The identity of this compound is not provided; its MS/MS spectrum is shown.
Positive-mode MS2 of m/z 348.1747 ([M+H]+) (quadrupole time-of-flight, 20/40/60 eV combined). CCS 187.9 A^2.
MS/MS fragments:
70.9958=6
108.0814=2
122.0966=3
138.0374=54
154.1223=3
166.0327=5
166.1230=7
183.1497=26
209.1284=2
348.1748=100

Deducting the [M+H]+ adduct from the precursor gives 348.1747 - 1.0073 = 347.1674 Da.
Mass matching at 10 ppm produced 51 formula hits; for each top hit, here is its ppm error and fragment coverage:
C15H26FN3O3S -1.3 ppm, 100%
C18H25N3O2S +1.9 ppm, 100%
C11H22FN9OS +6.4 ppm, 100%
Candidate C18H25N3O2S preferred (+1.9 ppm, RDBE 8); candidates such as C15H26FN3O3S achieve the same coverage only with more heteroatom kinds.
Explaining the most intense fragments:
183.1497 C10H19N2O+, loss of C8H7NOS
166.1230 C10H16NO+, loss of C8H10N2OS
166.0327 C8H8NOS+, loss of C10H18N2O
138.0374 C7H8NS+, loss of C11H18N2O2
122.0966 C8H12N+, loss of C10H14N2O2S
ID: C12COCC1N(C(=O)Cc1csc(C3CC3)n1)CC21CCNCC1  FORMULA: C18H25N3O2S
